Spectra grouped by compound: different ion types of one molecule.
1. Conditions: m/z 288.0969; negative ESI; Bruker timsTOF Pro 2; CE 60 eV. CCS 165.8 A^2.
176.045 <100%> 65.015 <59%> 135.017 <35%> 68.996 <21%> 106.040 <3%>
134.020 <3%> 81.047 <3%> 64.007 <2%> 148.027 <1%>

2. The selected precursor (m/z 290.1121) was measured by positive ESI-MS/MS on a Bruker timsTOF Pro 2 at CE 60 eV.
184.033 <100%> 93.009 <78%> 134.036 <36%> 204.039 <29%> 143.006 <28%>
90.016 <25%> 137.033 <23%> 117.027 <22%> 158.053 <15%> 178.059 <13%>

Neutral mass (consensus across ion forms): 289.1042 from 288.0969 as [M-H]-; 289.1048 from 290.1121 as [M+H]+
formula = C12H14F3N3O2
fragments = from the [M-H]- precursor, 176.045 C6H5F3N3-, 68.996 CF3-
smiles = Cc1nc(NC2CCCC2C(=O)O)cc(C(F)(F)F)n1
